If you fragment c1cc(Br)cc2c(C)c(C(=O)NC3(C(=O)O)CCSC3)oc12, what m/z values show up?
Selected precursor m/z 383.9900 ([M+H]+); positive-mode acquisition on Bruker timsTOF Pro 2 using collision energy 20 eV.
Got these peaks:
- 383.9906  33 <C15H15BrNO4S+>
- 365.9799  4 <C15H13BrNO3S+>
- 337.9848  100 <C14H13BrNO2S+>
- 236.9552  84 <C10H6BrO2+>
- 131.0172  3 <C5H7O2S+>
- 128.0178  4 <C5H6NOS+>
- 102.0383  10 <C4H8NS+>
